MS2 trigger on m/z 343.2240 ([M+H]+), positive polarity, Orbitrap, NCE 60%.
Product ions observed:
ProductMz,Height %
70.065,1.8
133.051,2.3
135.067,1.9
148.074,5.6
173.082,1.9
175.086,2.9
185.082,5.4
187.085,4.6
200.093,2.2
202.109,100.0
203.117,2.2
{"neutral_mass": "342.2168", "precursor_ion": "C18H27N6O+", "fragments": "202.109 C10H12N5+, 187.085 C9H9N5+, 185.082 C10H9N4+", "formula": "C18H26N6O", "rdbe": "9", "groups": "amide; aniline nitrogen; pyrrolidine; imidazole; pyrimidine", "smiles": "Cn1cnc2c(N3CCCC3C(=O)NCC3CCCCC3)ncnc21"}
